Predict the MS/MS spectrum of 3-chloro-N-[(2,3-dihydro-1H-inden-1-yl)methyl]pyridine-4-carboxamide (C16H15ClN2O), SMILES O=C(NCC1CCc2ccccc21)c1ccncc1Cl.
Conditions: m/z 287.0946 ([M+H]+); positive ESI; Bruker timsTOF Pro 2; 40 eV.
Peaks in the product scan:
m/z	norm. int.	ion
78.034	278	C5H4N+
113.003	592
114.011	999	C5H5ClN+
117.070	222	C9H9+
129.071	183	C10H9+
157.017	352	C6H6ClN2O+
CCS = 169.1
